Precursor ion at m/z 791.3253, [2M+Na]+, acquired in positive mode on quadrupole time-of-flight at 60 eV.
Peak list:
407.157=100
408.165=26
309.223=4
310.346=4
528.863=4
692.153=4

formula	C21H24N2O5
